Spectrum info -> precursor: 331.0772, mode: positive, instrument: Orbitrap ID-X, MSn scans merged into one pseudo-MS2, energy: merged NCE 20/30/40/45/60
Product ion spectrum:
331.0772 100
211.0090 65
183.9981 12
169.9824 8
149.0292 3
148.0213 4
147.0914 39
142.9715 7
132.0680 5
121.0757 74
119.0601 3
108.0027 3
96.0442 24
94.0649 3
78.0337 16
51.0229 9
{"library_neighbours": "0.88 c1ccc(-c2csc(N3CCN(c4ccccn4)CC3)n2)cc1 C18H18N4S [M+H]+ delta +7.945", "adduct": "[M+H]+", "formula": "C16H15ClN4S", "fragments": "211.0090 C9H8ClN2S+, 169.9824 C7H5ClNS+, 147.0914 C9H11N2+, 132.0680 C8H8N2+, 121.0757 C7H9N2+, 78.0337 C5H4N+, 51.0229 C4H3+", "groups": "benzene ring, pyridine, piperazine, thiazole, aryl chloride", "smiles": "Clc1cccc2sc(N3CCN(c4ccccn4)CC3)nc12", "name": "4-chloro-2-[4-(pyridin-2-yl)piperazin-1-yl]-1,3-benzothiazole"}
